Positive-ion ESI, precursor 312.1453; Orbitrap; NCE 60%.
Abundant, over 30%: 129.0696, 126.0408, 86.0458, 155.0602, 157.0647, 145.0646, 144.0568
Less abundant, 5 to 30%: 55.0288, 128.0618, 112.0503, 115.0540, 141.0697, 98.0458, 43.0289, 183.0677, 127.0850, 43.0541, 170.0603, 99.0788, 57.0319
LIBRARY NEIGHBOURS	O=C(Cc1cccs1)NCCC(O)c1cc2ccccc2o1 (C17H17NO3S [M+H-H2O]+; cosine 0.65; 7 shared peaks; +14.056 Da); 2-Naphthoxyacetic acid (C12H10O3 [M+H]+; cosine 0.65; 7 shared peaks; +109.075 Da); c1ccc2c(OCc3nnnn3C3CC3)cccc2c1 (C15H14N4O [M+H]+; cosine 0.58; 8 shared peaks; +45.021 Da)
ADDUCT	[M+H]+
CANDIDATE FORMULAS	C16H17N5O2 (-0.6 ppm), C16H25NOS2 (+0.9 ppm), C8H19ClFN9O (-1.6 ppm); 14 CHNOPSFCl formulas within 5 ppm
FORMULA	C16H17N5O2
FRAGMENTS	157.0647 C11H9O+; 145.0646 C10H9O+; 129.0696 C10H9+; 126.0408 C3H4N5O+; 86.0458 CH4N5+
GROUPS	amide; benzene ring
SMILES	CCCn1nnc(NC(=O)COc2ccc3ccccc3c2)n1
